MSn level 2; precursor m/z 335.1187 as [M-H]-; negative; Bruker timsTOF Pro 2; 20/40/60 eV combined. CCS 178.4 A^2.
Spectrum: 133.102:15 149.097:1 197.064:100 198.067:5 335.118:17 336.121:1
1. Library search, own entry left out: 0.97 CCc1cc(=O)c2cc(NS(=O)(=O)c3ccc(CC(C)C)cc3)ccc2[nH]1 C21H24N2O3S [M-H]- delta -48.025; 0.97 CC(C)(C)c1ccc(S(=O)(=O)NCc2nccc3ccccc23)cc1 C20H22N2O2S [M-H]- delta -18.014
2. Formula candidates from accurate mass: C15H20N4O3S (+1.1 ppm), C17H21ClN2O3 (+5.7 ppm), C15H20F4N2S (-7.0 ppm); 63 CHNOPSFCl formulas within 10 ppm
3. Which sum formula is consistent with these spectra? C15H20N4O3S
4. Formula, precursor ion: C15H19N4O3S-
5. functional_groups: amide, sulfonamide, benzene ring, pyrazole
6. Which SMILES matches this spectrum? Cc1[nH]nc(C(N)=O)c1NS(=O)(=O)c1ccc(CC(C)C)cc1
7. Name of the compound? 5-methyl-4-[4-(2-methylpropyl)benzenesulfonamido]-1H-pyrazole-3-carboxamide
